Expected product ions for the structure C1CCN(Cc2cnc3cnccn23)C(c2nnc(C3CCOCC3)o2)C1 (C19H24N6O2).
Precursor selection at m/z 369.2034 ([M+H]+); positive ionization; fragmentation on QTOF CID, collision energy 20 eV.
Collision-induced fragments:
132.056 | 100 = C7H6N3+; 215.130 | 33 = C12H15N4+; 250.156 | 10 = C13H20N3O2+; 286.130 | 4; 369.204 | 56 = C19H25N6O2+
